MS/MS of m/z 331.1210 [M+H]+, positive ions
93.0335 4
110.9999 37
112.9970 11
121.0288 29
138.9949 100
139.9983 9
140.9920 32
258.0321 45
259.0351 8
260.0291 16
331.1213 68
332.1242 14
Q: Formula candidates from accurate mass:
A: C18H19ClN2O2 (+0.7 ppm), C10H17F3N4O5 (-4.2 ppm), C14H15ClN8 (+8.8 ppm), C13H16F6N2O (-9.0 ppm); 65 CHNOPSFCl formulas within 10 ppm
Q: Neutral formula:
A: C18H19ClN2O2
Q: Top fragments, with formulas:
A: 258.0321 C14H9ClNO2+; 138.9949 C7H4ClO+; 110.9999 C6H4Cl+
Q: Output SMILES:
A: c1cc(NC(=O)c2ccc(Cl)cc2)ccc1C(=O)N(CC)CC
Q: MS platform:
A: Bruker timsTOF Pro 2
Q: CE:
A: stepped 20/40/60 eV
Q: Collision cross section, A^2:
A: 186.7
